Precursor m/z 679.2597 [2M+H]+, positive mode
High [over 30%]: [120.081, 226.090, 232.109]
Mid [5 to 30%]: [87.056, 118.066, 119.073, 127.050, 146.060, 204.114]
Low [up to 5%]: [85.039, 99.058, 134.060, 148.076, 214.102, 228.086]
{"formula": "C15H21N3O4S", "groups": "amide, imide, sulfone, aniline nitrogen, urea, benzene ring", "smiles": "CC(C)S(=O)(=O)Cc1cccc(NCC(=O)N2CCNC2=O)c1", "instrument": "Bruker timsTOF Pro 2", "collision_energy": "60 eV", "ccs": "248.5"}
